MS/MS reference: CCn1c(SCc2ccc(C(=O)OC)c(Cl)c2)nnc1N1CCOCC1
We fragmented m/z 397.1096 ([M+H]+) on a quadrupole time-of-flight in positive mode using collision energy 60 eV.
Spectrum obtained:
105.035;0.13 <C7H5O+>
110.072;0.09
116.016;0.08
127.008;0.09
128.029;0.21
129.029;0.60
142.039;0.08
143.041;0.11
153.078;0.11 <C6H9N4O+>
155.029;1.00
156.039;0.09
156.060;0.24
157.057;0.37
169.055;0.81
183.022;0.12
185.050;0.11 <C6H9N4OS+>
Ion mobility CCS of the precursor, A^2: 182.1
